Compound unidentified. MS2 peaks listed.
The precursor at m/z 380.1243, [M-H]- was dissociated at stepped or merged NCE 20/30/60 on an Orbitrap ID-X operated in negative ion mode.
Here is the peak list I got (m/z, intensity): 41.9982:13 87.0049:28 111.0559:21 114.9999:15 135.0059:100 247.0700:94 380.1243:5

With [M-H]- as the ion type, we get M = 380.1243 + 1.0073 = 381.1316.
Got 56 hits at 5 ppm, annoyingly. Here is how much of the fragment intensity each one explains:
C15H19F4N3O4 +1.1 ppm, 100%
C9H23F3N7O2PS -2.1 ppm, 100%
C11H18F3N9OS +2.3 ppm, 100%
C18H18F3N3O3 +4.1 ppm, 100%
Both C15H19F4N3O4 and C18H18F3N3O3 rationalize the MS/MS pattern to the same extent, and the correct formula is C18H18F3N3O3 (+4.1 ppm, RDBE 10).
Proposed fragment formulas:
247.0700 C10H10F3N2O2-, loss of C8H7NO
135.0059 C5H2F3O-, loss of C13H15N3O2
114.9999 C5HF2O-, loss of C13H16FN3O2
111.0559 C5H7N2O-, loss of C13H10F3NO2
87.0049 C4HF2-, loss of C14H16FN3O3
Fragmentation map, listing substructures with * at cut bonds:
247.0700 *N1CCN(C(=O)c2ccoc2C(F)(F)F)CC1
135.0059 *c1ccoc1C(F)(F)F
Confirmed: Cc1ccc(NC(=O)N2CCN(C(=O)c3ccoc3C(F)(F)F)CC2)cc1 (C18H18F3N3O3).
